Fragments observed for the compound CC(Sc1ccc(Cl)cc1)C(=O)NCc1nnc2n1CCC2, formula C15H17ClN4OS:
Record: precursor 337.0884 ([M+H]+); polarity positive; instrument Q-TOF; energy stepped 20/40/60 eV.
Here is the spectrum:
m/z 82.040;48 [C3H4N3+] 110.072;564 [C5H8N3+] 122.072;476 [C6H8N3+] 134.072;42 135.079;63 136.034;49 [C8H8S+] 136.087;361 137.083;877 [C6H9N4+] 139.098;1000 [C6H11N4+] 142.972;79 [C6H4ClS+] 163.074;44 164.081;26 [C8H10N3O+] 171.003;72 [C8H8ClS+] 194.116;132 [C9H14N4O+] 337.089;870 [C15H18ClN4OS+]
CCS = 168.3
